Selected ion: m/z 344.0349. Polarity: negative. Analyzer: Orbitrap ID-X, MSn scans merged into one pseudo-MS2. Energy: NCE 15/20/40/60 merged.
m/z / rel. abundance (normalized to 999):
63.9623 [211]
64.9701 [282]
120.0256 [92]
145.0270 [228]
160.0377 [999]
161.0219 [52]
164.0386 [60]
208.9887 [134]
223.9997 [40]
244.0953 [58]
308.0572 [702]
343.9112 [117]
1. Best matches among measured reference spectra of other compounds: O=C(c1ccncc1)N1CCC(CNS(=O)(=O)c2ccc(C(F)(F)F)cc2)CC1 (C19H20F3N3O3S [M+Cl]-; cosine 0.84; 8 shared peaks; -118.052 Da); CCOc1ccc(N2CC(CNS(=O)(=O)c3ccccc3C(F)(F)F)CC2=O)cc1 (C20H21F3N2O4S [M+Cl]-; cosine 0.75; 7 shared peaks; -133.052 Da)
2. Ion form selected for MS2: [M+Cl]-
3. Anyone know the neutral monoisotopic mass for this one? 309.0646
4. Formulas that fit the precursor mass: C10H9ClFN9 (+0.5 ppm), C15H16FNOS2 (-0.8 ppm), C12H14F3NO3S (+2.7 ppm); 29 CHNOPSFCl formulas within 5 ppm
5. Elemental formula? C12H14F3NO3S
6. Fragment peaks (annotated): 308.0572 C12H13F3NO3S-, 208.9887 C7H4F3O2S-, 145.0270 C7H4F3-, 64.9701 HO2S-, 63.9623 O2S-
7. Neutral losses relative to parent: ClH (hydrogen chloride) to 308.0572
8. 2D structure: O=S(=O)(NCC1CCCO1)c1cccc(C(F)(F)F)c1
